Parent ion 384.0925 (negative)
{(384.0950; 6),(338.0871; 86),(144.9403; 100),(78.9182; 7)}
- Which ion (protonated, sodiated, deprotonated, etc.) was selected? [M+HCOO]-
- Write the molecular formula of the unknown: C15H22BrN3O
- Peaks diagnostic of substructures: 78.9182 = bromide
- RDB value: 6
- Putative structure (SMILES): CC(NC(=O)CCn1cc(Br)cn1)C1CC2CCC1C2
- Chemical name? N-(1-{bicyclo[2.2.1]heptan-2-yl}ethyl)-3-(4-bromo-1H-pyrazol-1-yl)propanamide
- Instrument: Bruker timsTOF Pro 2
- CE: 20/40/60 eV combined
- CCS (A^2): 195.4
